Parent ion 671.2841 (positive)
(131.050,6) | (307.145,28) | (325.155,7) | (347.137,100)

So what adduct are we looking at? [2M+Na]+
Neutral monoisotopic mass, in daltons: 324.1474
Which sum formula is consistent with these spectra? C19H20N2O3
Annotate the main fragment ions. 347.137 C19H20N2NaO3+; 131.050 C9H7O+
What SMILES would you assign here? C(NC(=O)N(C)Cc1cc2ccccc2o1)c1ccccc1CO
Instrument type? Bruker timsTOF Pro 2
Collision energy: 40 eV
CCS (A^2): 245.5
